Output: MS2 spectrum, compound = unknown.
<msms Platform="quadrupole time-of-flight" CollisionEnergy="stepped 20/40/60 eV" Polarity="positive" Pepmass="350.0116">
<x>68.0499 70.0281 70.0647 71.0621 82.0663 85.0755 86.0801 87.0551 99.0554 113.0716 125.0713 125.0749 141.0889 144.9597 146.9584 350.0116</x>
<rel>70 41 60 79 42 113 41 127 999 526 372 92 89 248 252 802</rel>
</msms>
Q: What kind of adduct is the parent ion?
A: [M+H]+
Q: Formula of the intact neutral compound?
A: C12H13Cl2N3O3S
Q: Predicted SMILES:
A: O=C1NCCN1C1CN(S(=O)(=O)c2cccc(Cl)c2Cl)C1
